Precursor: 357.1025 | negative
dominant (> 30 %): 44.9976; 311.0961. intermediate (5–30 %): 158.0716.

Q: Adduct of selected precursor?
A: [M+HCOO]-
Q: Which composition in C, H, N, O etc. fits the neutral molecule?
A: C16H16N4OS
Q: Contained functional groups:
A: amide; pyridine; thiophene; pyrazole
Q: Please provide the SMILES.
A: Cc1cc(-c2cccnc2)nn1CCNC(=O)c1ccsc1
Q: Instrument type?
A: Orbitrap ID-X
Q: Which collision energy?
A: 20% (normalized)
